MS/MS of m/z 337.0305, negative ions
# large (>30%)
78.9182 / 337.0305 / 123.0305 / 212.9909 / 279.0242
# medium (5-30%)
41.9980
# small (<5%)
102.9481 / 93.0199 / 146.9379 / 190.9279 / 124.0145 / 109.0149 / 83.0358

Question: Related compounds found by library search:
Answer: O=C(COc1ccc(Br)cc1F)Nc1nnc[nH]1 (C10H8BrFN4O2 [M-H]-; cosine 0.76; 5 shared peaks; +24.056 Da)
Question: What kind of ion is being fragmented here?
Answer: [M-H]-
Question: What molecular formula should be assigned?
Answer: C13H15BrN4O2
Question: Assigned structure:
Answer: c1(OCC(=O)Nc2ncn[nH]2)ccc(C(C)C)cc1Br
Question: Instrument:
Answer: Orbitrap ID-X
Question: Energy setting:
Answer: merged NCE 20/30/60
